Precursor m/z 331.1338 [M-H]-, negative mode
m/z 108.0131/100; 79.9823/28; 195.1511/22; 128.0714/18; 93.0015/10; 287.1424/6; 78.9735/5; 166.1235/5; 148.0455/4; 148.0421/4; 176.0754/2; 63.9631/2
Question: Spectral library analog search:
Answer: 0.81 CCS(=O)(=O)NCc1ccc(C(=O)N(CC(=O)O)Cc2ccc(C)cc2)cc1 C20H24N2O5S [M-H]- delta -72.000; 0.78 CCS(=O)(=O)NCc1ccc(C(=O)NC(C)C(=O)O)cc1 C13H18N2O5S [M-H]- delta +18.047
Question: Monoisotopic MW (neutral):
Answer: 332.1406
Question: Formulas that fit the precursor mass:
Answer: C14H24N2O5S (+1.5 ppm), C9H25ClN6O3S (+4.0 ppm), C12H18F6N4 (-7.5 ppm), C18H24N2S2 (+9.0 ppm); 56 CHNOPSFCl formulas within 10 ppm
Question: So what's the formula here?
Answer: C14H24N2O5S
Question: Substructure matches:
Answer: carboxylic acid; amide; sulfonamide; piperidine
Question: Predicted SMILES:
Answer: CCS(=O)(=O)N1CCC(C(=O)N2CCCC(C(=O)O)C2)CC1
Question: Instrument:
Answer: Bruker timsTOF Pro 2
Question: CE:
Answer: 40 eV
Question: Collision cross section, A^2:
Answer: 179.9
